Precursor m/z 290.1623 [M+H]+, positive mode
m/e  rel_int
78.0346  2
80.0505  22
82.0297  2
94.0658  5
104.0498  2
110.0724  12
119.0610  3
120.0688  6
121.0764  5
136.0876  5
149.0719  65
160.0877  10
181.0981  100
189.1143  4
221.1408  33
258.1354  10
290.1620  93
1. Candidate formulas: C12H24N3O3P (-1.7 ppm), C14H19N5O2 (+4.0 ppm), C14H27NOS2 (+5.6 ppm), C11H23N5O2S (-7.7 ppm), C9H17F2N9 (-8.6 ppm); 15 CHNOPSFCl formulas within 10 ppm
2. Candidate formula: C14H19N5O2
3. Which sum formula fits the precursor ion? C14H20N5O2+
4. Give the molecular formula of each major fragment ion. 221.1408 C11H17N4O+; 181.0981 C9H13N2O2+; 149.0719 C8H9N2O+; 110.0724 C5H8N3+; 80.0505 C5H6N+
5. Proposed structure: COC1CC(c2nc(C3CC3)n[nH]2)N(Cc2ccon2)C1
6. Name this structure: 3-cyclopropyl-5-[(2S,4R)-4-methoxy-1-[(1,2-oxazol-3-yl)methyl]pyrrolidin-2-yl]-1H-1,2,4-triazole
7. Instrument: Bruker timsTOF Pro 2
8. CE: stepped 20/40/60 eV
9. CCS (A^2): 166.4
